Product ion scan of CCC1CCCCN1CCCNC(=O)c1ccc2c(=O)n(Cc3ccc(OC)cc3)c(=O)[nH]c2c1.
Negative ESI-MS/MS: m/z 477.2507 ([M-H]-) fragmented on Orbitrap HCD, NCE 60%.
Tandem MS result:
336.096  19, 328.188  59, 188.045  13, 120.044  40, 118.029  100, 41.998  12 (CNO-)
